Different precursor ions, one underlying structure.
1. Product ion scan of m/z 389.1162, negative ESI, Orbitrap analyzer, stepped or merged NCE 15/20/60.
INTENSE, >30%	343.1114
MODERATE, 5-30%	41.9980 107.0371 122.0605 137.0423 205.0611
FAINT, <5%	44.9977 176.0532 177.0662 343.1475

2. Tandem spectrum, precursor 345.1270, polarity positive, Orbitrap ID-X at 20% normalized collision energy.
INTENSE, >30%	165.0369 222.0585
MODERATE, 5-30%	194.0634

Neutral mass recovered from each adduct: 344.1180 from 389.1162 as [M+HCOO]-, 344.1197 from 345.1270 as [M+H]+.
Question: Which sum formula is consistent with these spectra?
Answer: C18H20N2O3S
Question: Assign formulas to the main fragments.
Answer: from the [M+HCOO]- precursor, 343.1114 C18H19N2O3S-; 205.0611 C10H9N2O3-; 137.0423 C8H9S-; 122.0605 C7H8NO-; 41.9980 CNO-
Question: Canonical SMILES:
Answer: COc1cccc(NC(=O)CNC(=O)c2cc3c(s2)CCCC3)c1
